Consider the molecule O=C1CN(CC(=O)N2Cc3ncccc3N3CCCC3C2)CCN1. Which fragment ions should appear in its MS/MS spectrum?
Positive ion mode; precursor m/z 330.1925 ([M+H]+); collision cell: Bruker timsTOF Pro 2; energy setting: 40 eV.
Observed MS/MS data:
high, above 30% of base peak:
85.076 113.071 190.134
mid, 5-30%:
159.092 171.092 173.107 175.123 188.118 202.134 302.197
low, below 5%:
161.109 230.129
